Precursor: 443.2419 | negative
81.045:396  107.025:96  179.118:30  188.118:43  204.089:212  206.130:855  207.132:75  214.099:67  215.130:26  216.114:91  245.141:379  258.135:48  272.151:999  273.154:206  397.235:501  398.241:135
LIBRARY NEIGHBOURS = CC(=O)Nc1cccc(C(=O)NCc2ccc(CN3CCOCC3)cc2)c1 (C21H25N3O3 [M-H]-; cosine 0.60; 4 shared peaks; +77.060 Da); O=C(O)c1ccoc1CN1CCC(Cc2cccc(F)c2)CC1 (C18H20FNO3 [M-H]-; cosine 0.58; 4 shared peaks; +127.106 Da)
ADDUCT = [M+HCOO]-
CANDIDATE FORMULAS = C19H39ClO6 (+0.5 ppm), C21H30N6O2 (+1.7 ppm), C20H34F4O3 (-1.8 ppm), C18H31F5N4 (-8.0 ppm), C15H35FN6O3S (-9.6 ppm); 53 CHNOPSFCl formulas within 10 ppm
FORMULA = C21H30N6O2
NEUTRAL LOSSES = CH2O2 (formic acid from the adduct) to 397.235
RDBE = 10
SMILES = Cc1c(NC(=O)c2cnn(CC(=O)NC3CCCCC3)c2)cnn1C1CCCC1
INSTRUMENT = Bruker timsTOF Pro 2
COLLISION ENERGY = 40 eV
CCS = 231.2
